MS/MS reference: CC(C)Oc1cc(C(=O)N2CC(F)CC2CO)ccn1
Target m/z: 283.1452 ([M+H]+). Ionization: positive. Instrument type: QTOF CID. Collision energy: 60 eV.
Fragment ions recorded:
76.019 8
77.027 10
78.034 14
82.030 8
94.030 85
95.037 100
96.045 14
122.024 39
Collision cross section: 166.7
